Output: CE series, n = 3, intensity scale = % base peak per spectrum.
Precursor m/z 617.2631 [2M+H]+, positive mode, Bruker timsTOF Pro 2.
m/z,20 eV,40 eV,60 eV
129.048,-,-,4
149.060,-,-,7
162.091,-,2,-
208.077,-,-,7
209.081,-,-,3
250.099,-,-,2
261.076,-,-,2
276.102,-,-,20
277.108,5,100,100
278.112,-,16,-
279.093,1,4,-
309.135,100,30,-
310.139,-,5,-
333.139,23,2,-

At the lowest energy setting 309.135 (C17H17N4O2+) is the base peak; at the highest, 277.108 (C16H13N4O+) is.
1. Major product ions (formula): 309.135 C17H17N4O2+, 277.108 C16H13N4O+
2. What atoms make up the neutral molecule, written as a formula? C17H16N4O2
3. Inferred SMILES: COCc1cccc(C(=O)Nc2cccc(-c3nnc[nH]3)c2)c1
